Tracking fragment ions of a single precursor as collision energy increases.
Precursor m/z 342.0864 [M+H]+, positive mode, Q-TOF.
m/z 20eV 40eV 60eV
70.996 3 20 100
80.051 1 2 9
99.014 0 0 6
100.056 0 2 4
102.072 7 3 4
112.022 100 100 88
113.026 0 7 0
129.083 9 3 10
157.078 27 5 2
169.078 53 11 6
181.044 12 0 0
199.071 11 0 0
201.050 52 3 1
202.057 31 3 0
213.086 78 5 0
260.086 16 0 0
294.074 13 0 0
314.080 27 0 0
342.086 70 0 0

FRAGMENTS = 213.086 C10H14FN2S+; 201.050 C8H10FN2OS+; 199.071 C9H12FN2S+; 181.044 C8H9N2OS+; 157.078 C7H10FN2O+; 129.083 C6H10FN2+; 112.022 C5H6NS+
FORMULA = C13H16FN5OS2
SMILES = Cc1nc(CN2CC(F)CC2CNC(=O)c2cnns2)cs1
